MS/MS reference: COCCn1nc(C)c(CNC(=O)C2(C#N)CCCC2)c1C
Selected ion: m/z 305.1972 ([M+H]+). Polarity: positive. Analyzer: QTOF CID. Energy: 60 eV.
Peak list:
67.054; 12% | 68.049; 17% | 77.039; 4% | 80.049; 8% | 82.065; 7% |
93.057; 7% | 94.065; 25% | 97.076; 5% | 108.068; 7% | 108.081; 4% |
109.076; 100% | 121.076; 4% | 122.083; 4% | 123.092; 17% | 135.092; 35% |
167.118; 9%
